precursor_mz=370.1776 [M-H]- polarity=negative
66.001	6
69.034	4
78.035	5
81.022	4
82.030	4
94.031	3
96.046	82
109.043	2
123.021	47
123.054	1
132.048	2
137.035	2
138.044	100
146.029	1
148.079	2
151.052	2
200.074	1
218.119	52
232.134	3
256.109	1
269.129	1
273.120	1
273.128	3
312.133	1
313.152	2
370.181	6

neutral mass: 371.1845
candidate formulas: C20H25N3O4 (+1.0 ppm), C17H29ClF3NO2 (+2.7 ppm), C14H34N3O2PS2 (+5.0 ppm); 61 CHNOPSFCl formulas within 10 ppm
formula: C20H25N3O4
precursor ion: C20H24N3O4-
fragments: 218.119 C13H16NO2-; 138.044 C6H6N2O2-; 123.021 C5H3N2O2-; 96.046 C5H6NO-; 78.035 C5H4N-
smiles: Cc1noc(C)c1C(=O)NCc1ccc(C(=O)N2CC(C)OC(C)C2)cc1
instrument: Bruker timsTOF Pro 2
collision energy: 40 eV
ccs: 202.1
